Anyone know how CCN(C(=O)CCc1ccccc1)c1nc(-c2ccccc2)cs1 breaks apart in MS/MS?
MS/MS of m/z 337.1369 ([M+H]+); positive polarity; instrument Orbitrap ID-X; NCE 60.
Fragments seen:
tall [> 30 %]: 176.0402; 177.0479; 205.0794 | medium [5–30 %]: 91.0539; 105.0695; 135.0260; 150.0369 | short [≤ 5 %]: 132.0805
